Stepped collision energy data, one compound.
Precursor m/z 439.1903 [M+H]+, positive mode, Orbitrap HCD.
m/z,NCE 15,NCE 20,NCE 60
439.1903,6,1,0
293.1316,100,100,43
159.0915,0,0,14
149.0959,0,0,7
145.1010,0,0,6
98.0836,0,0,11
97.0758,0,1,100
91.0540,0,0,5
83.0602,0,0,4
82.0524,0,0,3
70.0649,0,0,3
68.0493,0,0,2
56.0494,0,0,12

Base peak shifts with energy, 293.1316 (C15H21N2O2S+) first, then 97.0758 (C5H9N2+) at the top of the ramp.
1. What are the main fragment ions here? 293.1316 C15H21N2O2S+; 98.0836 C5H10N2+; 97.0758 C5H9N2+; 56.0494 C3H6N+
2. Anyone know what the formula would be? C22H26N6O2S
3. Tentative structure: O=S(=O)(c1ccc2c(c1)CCCC2)N1CCN(Cc2nnnn2-c2ccccc2)CC1
